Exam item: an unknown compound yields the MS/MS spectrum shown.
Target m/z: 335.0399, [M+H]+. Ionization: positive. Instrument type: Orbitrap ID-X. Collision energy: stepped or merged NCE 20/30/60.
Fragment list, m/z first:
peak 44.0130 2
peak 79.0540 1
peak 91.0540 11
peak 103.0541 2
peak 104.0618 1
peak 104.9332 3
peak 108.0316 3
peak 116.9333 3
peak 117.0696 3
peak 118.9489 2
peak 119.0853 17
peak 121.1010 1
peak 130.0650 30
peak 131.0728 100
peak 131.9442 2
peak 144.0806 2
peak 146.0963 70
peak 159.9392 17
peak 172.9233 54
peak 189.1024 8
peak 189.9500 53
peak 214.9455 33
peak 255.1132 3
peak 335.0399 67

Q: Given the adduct [M+H]+, what is the neutral mass? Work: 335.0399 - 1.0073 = 334.0326 Da.
The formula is C15H15BrN2O2 (+2.8 ppm, RDBE 9).
Fragment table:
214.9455 C6H4BrN2O2+, loss of C9H12
189.9500 C5H5BrNO2+, loss of C10H11N
172.9233 C5H2BrO2+, loss of C10H14N2
159.9392 C4H3BrNO+, loss of C11H13NO
146.0963 C10H12N+, loss of C5H4BrNO2
131.0728 C9H9N+, loss of C6H7BrNO2
130.0650 C9H8N+, loss of C6H8BrNO2
Product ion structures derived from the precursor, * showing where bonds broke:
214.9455 *C=NNC(=O)c1ccc(Br)o1
189.9500 *NC(=O)c1ccc(Br)o1
172.9233 *C(=O)c1ccc(Br)o1
146.0963 *N=Cc1c(C)cc(C)cc1C
It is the C15H15BrN2O2 compound drawn as Cc1cc(C)c(C=NNC(=O)c2ccc(Br)o2)c(C)c1.
